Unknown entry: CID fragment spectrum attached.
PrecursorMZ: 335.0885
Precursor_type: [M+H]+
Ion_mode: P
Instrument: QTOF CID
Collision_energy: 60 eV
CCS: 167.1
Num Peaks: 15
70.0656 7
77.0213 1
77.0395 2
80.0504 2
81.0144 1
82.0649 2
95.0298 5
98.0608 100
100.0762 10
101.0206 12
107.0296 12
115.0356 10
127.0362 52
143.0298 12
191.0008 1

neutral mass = 334.0799
fragments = 127.0362 C7H5F2+, 107.0296 C7H4F+, 98.0608 C5H8NO+
formula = C13H16F2N2O4S
smiles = NC(=O)C1C(C)OCCN1S(=O)(=O)c1cc(C)c(F)cc1F
